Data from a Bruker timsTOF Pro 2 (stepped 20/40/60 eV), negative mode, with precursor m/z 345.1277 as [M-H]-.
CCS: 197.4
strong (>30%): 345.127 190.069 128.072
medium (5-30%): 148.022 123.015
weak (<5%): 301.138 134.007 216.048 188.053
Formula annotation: C18H22N2O3S. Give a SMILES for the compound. C1N(C(=O)CCCCc2nc3ccccc3s2)CCC1(C)C(=O)O.
